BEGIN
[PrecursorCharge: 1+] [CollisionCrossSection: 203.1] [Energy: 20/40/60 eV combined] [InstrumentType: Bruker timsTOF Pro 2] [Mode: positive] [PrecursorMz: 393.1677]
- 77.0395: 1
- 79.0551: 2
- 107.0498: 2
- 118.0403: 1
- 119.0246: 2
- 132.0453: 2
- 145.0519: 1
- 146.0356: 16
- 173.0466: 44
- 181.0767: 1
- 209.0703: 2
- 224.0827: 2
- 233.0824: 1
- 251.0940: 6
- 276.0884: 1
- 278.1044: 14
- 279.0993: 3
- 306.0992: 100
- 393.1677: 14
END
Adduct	[M+H]+
Formula	C20H20N6O3
Smiles	c1(NC(=O)c2ccc(-n3cncn3)nc2)ccc(C)c(C(=O)N2CCOCC2)c1
